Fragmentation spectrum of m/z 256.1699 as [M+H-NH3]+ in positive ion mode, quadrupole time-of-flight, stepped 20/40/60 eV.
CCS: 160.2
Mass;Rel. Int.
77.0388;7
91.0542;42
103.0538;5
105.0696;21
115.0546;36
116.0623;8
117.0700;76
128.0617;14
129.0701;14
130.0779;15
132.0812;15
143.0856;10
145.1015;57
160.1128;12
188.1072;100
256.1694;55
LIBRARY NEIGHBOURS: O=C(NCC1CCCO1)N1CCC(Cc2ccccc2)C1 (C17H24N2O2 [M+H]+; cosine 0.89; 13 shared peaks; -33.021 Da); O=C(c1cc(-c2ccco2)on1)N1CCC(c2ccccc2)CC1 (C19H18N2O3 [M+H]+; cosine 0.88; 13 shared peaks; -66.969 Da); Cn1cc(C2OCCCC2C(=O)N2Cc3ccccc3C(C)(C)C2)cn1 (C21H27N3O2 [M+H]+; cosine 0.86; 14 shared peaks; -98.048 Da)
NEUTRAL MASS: 272.1889
FORMULA: C17H24N2O
RDBE: 7
SMILES: CCC1c2ccccc2CCN1C(=O)CC1(N)CCC1
